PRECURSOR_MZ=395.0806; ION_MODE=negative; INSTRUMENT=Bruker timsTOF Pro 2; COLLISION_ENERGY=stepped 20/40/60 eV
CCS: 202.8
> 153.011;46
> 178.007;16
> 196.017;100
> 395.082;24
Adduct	[M-H]-
Candidate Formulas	C13H19Cl2FN6O3 (-0.2 ppm), C21H17ClN2O4 (+0.5 ppm), C11H17F5N4O4S (-3.0 ppm), C19H22ClO5P (-3.7 ppm), C11H20F4N4O3S2 (-8.6 ppm); 217 CHNOPSFCl formulas within 10 ppm
Formula	C21H17ClN2O4
Precursor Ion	C21H16ClN2O4-
Fragments	196.017 C9H7ClNO2-; 178.007 C9H5ClNO-; 153.011 C8H6ClO-
Rdbe	14
Smiles	O=C(Nc1ccc(CNC(=O)C2Cc3cc(Cl)ccc3O2)cc1)c1ccco1
